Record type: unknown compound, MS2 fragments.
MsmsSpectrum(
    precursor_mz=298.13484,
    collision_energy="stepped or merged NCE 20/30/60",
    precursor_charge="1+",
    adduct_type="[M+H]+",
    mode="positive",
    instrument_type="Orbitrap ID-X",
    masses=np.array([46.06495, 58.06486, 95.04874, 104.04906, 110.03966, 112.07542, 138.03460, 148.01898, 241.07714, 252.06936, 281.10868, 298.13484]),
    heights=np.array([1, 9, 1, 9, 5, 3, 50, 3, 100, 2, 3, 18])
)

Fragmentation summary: 241.07714 C14H10FN2O+; 58.06486 C3H8N+
Loss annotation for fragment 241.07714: C3H7N
Deduce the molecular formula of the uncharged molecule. C17H16FN3O
Hydrogen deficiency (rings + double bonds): 11
Structural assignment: CCC(N)c1nc2cccc(F)c2c(=O)n1-c1ccccc1
